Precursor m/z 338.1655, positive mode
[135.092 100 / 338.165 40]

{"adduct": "[M+H]+", "formula": "C15H23N5O2S", "precursor_ion": "C15H24N5O2S+", "smiles": "CC(C)n1cnc(S(=O)(=O)N(C)Cc2cn3c(n2)CCCC3)c1", "name": "N-({5H,6H,7H,8H-imidazo[1,2-a]pyridin-2-yl}methyl)-N-methyl-1-(propan-2-yl)-1H-imidazole-4-sulfonamide", "instrument": "Bruker timsTOF Pro 2", "collision_energy": "20 eV", "ccs": "181.2"}
